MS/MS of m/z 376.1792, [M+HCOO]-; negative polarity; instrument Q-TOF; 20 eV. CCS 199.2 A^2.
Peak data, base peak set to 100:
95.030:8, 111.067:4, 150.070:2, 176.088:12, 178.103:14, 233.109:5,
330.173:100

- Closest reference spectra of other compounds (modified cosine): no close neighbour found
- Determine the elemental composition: C17H22FN5O
- What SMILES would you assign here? n1nc(C(C)C)n(CC(=O)N(C)C(c2ccc(F)cc2)C2CC2)n1
